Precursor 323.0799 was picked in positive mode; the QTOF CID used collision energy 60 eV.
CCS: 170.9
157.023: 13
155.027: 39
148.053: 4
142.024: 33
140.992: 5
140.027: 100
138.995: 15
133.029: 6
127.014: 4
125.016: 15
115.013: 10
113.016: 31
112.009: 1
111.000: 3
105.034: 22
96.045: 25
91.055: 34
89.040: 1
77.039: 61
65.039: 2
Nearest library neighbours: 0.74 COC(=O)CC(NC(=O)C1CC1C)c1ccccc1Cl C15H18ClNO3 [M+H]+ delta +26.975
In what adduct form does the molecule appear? [M+H]+
Give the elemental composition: C15H15ClN2O4
Key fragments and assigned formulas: 155.027 C8H8ClO+; 140.027 C7H7ClN+; 138.995 C7H4ClO+; 125.016 C7H6Cl+; 113.016 C6H6Cl+; 96.045 C5H6NO+; 91.055 C7H7+; 77.039 C6H5+
Any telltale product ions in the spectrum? 125.016 = chlorobenzyl; 91.055 = benzyl/tropylium; 77.039 = phenyl
Ring/double-bond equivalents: 9
Best-matching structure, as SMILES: COC(=O)C(NC(=O)Cc1cc(C)on1)c1ccccc1Cl
